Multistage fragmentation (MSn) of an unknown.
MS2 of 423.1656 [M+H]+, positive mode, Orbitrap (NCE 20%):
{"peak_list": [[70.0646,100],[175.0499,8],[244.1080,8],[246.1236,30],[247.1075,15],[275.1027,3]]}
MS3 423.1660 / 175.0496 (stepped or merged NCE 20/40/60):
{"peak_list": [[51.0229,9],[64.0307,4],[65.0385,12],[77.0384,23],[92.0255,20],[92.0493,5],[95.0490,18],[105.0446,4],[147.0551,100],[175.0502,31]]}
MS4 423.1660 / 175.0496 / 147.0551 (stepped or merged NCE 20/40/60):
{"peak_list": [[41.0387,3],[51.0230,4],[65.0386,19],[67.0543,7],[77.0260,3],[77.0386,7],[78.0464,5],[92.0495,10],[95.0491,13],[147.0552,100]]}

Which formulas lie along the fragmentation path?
C22H23N4O5+, minus C13H16N2O3 gives C9H7N2O2+, minus CO gives C8H7N2O+
FORMULA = C22H22N4O5
SMILES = COc1ccc(-c2noc(C3CCCN3C(=O)Nc3ccc4c(c3)OCCO4)n2)cc1
NAME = N-(2,3-dihydro-1,4-benzodioxin-6-yl)-2-[3-(4-methoxyphenyl)-1,2,4-oxadiazol-5-yl]pyrrolidine-1-carboxamide
